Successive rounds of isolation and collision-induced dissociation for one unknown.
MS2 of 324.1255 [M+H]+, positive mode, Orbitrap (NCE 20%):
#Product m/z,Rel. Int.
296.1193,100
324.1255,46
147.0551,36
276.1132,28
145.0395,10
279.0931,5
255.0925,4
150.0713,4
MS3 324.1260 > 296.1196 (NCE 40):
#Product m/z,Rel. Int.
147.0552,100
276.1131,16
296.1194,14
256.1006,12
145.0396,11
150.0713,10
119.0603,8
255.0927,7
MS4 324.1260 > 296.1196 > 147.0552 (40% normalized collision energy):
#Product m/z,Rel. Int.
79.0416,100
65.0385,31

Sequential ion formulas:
C17H15FN5O+ -(N2)-> C17H15FN3O+ -(C9H8FN)-> C8H7N2O+
{"formula": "C17H14FN5O", "smiles": "O=C(c1cncc(-n2ccnn2)c1)N1CCCc2ccc(F)cc21"}
